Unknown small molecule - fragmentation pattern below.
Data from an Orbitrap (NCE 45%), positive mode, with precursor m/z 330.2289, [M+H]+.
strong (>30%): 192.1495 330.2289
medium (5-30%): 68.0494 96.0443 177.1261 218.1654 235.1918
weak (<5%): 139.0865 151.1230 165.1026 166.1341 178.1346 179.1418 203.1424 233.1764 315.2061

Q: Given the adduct [M+H]+, what is the neutral mass? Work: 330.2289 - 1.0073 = 329.2216 Da.
Candidates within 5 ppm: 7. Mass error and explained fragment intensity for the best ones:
C18H27N5O +0.2 ppm, 100%
C10H29ClFN9 -0.7 ppm, 62%
C15H28FN5O2 -3.3 ppm, 91%
C16H32N3O2P -4.8 ppm, 90%
Fragment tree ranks C18H27N5O first (+0.2 ppm, RDBE 8).
The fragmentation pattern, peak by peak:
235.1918 C13H23N4+, loss of C5H5NO
233.1764 C13H21N4+, loss of C5H7NO
218.1654 C13H20N3+, loss of C5H8N2O
192.1495 C11H18N3+, loss of C7H10N2O
179.1418 C10H17N3+, loss of C8H11N2O
177.1261 C10H15N3+, loss of C8H13N2O
151.1230 C9H15N2+, loss of C9H13N3O
96.0443 C5H6NO+, loss of C13H22N4
68.0494 C4H6N+, loss of C14H22N4O
Substructures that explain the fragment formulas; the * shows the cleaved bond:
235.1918 *N1CCN(c2cc(C(C)(C)C)nc(C)n2)CC1
233.1764 *N1CCN(c2cc(C(C)(C)C)nc(C)n2)CC1
218.1654 *CCN(CC*)c1cc(C(C)(C)C)nc(C)n1
151.1230 *c1cc(C(C)(C)C)nc(C)n1
These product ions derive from Cc1nc(N2CCN(Cc3coc(C)n3)CC2)cc(C(C)(C)C)n1, molecular formula C18H27N5O.
